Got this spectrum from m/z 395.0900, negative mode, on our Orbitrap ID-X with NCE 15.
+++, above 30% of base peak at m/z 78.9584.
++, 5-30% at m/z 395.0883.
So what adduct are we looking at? [M-H]-
Formula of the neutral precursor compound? C18H21O8P
Note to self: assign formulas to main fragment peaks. 78.9584 O3P-
Which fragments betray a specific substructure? 78.9584 = metaphosphate
Which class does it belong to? Phenylpropanoids and polyketides / Stilbenes
What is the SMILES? COc1ccc(C=Cc2cc(OC)c(OC)c(OC)c2)cc1OP(=O)(O)O
Give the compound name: Fosbretabulin
